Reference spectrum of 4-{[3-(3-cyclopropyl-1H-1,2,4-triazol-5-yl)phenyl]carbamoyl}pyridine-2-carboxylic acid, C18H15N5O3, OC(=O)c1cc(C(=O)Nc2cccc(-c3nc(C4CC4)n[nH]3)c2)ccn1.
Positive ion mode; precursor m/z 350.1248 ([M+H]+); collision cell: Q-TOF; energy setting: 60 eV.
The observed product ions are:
DOMINANT (> 30 %) | 78.0338 [C5H4N+]; 79.0414 [C5H5N+]; 80.0494 [C5H6N+]; 106.0287 [C6H4NO+]; 145.0399; 227.0928 [C12H11N4O+]
INTERMEDIATE (5–30 %) | 96.0441 [C5H6NO+]; 173.0953
